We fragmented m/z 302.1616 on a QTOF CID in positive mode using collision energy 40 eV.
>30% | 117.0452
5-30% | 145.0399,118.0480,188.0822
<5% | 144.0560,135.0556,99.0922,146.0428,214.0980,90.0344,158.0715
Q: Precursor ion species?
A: [M+H]+
Q: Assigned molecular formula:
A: C15H19N5O2
Q: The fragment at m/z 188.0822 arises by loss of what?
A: C5H10N2O
Q: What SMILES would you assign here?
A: CNC(=O)CN1CCN(C(=O)c2ccc3cc[nH]c3n2)CC1
